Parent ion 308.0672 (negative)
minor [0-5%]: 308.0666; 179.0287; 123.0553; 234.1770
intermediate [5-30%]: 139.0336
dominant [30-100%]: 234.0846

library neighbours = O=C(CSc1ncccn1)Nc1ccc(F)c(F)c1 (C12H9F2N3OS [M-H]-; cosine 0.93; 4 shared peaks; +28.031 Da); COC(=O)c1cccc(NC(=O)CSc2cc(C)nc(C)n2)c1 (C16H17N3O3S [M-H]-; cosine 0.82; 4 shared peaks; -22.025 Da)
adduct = [M-H]-
formula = C14H13F2N3OS
fragments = 139.0336 C6H7N2S-
smiles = Cc1cc(C)nc(SCC(=O)Nc2ccc(F)c(F)c2)n1
instrument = Bruker timsTOF Pro 2
collision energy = 20 eV
ccs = 175.0
